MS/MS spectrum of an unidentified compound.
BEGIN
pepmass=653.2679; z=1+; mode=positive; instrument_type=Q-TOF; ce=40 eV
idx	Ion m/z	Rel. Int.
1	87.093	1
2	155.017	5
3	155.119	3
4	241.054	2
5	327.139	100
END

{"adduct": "[2M+H]+", "neutral_mass": "326.1300", "precursor_ion": "C30H45N4O8S2+", "fragments": "155.119 C8H15N2O+; 155.017 C7H7O2S+", "formula": "C15H22N2O4S", "rdbe": "6", "groups": "amide; sulfone; methoxy; primary amine; benzene ring; pyrrolidine", "smiles": "O=S(=O)(CC(C)C(=O)N1CCC(N)C1)c1ccc(OC)cc1", "name": "1-[(3R)-3-aminopyrrolidin-1-yl]-3-(4-methoxybenzenesulfonyl)-2-methylpropan-1-one"}
